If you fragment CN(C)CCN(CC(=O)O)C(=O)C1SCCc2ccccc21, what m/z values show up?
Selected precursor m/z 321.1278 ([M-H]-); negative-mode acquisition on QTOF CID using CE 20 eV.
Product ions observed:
strong (>30%): 145.098 [C6H13N2O2-] 277.138 [C15H21N2OS-]
medium (5-30%): 243.150 [C15H19N2O-] 321.128 [C16H21N2O3S-]
weak (<5%): 147.027 [C9H7S-] 148.035 [C9H8S-]
